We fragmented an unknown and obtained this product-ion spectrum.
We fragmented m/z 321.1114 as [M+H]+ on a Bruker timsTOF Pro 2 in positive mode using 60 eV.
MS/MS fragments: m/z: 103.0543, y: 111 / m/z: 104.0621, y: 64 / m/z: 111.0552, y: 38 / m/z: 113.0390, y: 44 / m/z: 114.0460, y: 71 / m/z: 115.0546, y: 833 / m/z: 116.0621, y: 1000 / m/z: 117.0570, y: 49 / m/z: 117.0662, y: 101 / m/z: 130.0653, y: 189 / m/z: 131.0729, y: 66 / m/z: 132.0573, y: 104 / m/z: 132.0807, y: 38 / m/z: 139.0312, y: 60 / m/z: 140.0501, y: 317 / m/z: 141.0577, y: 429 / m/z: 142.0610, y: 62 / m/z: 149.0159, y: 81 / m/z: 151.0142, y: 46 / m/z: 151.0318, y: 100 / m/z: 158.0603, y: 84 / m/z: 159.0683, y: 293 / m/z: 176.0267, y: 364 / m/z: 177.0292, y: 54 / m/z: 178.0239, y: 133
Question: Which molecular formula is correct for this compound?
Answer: C15H17ClN4O2
Question: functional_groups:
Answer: urea; benzene ring; aryl chloride
Question: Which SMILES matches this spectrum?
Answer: Cc1noc(CCNC(=O)N2CCc3c(Cl)cccc3C2)n1
